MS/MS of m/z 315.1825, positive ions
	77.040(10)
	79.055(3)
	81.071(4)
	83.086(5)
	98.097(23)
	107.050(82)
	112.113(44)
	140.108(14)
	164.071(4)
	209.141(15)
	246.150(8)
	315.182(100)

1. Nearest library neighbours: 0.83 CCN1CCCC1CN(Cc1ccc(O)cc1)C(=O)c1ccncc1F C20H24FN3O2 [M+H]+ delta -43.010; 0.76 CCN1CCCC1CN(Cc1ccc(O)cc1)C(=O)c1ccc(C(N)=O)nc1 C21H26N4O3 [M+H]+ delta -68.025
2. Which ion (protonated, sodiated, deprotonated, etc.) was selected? [M+H]+
3. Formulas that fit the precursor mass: C17H22N4O2 (+3.0 ppm), C11H24F2N4O4 (-4.3 ppm), C11H27ClN4O4 (+10.0 ppm); 28 CHNOPSFCl formulas within 10 ppm
4. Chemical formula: C17H22N4O2
5. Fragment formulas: 112.113 C7H14N+, 107.050 C7H7O+, 98.097 C6H12N+
6. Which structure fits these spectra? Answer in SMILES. C(c1ccc(O)cc1)N(C(=O)Cn1ccnn1)C1CCCCC1
7. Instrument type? Bruker timsTOF Pro 2
8. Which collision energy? 20/40/60 eV combined
9. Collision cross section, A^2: 183.1
